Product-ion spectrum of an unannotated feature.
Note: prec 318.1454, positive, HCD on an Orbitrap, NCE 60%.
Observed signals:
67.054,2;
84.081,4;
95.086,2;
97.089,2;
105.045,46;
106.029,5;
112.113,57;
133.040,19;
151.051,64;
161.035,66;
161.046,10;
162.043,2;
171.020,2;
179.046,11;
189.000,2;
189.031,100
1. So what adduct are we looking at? [M+H]+
2. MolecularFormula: C16H19N3O4
3. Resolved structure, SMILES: CC(C)(O)C1CCCN1C(=O)c1ccc2[nH]c(=O)c(=O)[nH]c2c1
